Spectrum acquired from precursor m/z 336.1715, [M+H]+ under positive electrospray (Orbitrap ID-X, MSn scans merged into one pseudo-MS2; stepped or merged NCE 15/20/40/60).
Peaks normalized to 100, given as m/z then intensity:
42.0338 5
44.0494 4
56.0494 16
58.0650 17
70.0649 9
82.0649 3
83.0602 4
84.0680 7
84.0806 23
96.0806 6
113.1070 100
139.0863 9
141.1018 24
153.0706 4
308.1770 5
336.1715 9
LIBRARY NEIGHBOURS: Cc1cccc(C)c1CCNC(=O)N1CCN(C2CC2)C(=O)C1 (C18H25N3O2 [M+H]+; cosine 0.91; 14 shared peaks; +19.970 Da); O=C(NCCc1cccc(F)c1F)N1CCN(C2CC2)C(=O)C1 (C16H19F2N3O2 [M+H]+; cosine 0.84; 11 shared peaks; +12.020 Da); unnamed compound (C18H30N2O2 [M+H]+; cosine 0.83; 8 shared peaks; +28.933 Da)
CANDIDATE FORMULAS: C17H22FN3O3 (-0.9 ppm), C13H26F4NO2P (+1.5 ppm), C11H23FN7O2P (+2.2 ppm), C12H26ClN7S (-5.0 ppm); 21 CHNOPSFCl formulas within 5 ppm
FORMULA: C17H22FN3O3
PRECURSOR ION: C17H23FN3O3+
FRAGMENTS: 141.1018 C7H13N2O+; 113.1070 C6H13N2+; 84.0806 C5H10N+
SMILES: COc1ccc(CCNC(=O)N2CCN(C3CC3)C(=O)C2)cc1F
